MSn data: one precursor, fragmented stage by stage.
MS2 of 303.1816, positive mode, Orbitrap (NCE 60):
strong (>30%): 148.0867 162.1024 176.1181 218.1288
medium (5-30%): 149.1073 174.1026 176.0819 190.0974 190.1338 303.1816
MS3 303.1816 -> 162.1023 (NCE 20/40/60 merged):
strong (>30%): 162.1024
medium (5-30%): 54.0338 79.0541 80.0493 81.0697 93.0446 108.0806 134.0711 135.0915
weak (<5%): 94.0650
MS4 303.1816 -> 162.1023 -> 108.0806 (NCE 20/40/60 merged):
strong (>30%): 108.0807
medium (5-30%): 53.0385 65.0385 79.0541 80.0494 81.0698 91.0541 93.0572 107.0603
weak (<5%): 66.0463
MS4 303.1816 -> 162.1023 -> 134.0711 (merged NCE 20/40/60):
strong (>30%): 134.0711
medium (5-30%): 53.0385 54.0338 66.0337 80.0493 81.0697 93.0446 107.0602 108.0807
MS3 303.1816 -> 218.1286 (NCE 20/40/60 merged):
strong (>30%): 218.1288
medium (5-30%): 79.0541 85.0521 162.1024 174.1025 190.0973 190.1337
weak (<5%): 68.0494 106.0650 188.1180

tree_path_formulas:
C16H23N4O2+ -(C7H11NO2)-> C9H12N3+ -(C2H2N2)-> C7H10N+
C16H23N4O2+ -(C7H11NO2)-> C9H12N3+ -(C2H4)-> C7H8N3+
C16H23N4O2+ -(C4H7NO)-> C12H16N3O+
{"adduct": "[M+H]+", "formula": "C16H22N4O2", "smiles": "O=C(NC1CC1)C1CN(c2ncnc3c2CCCC3)CCO1"}
